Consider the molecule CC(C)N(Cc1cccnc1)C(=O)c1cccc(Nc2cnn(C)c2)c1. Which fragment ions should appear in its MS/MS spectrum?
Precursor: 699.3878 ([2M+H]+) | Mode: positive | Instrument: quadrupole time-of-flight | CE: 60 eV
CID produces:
(92.0496 42), (94.0653 345), (149.1077 72), (155.0617 30), (172.0872 92), (173.0951 26)
(199.0979 180), (200.0821 805), (235.1089 23), (290.1425 46), (291.1258 101), (308.1506 562)
(332.1857 52), (350.1982 1000)
Ion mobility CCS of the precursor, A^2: 259.8
